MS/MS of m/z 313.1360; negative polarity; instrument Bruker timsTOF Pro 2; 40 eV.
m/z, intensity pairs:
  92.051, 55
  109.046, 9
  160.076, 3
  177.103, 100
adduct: [M-H]-
formula: C18H19FN2O2
smiles: CC(C)(NC(=O)Cc1ccccc1F)C(=O)Nc1ccccc1
